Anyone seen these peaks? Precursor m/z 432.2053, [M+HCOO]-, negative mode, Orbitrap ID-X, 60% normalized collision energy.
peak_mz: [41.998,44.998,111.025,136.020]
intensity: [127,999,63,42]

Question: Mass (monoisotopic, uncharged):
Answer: 387.2071
Question: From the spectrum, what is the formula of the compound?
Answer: C20H26FN5O2
Question: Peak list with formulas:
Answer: 111.025 C6H4FO-, 41.998 CNO-
Question: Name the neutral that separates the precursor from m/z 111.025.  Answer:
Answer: C15H23N5O3
Question: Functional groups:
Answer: urea; benzene ring; piperidine; aryl fluoride
Question: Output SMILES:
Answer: CC1(C)CC(NC(=O)N2CCC(Cn3ccnn3)CC2)c2ccc(F)cc2O1
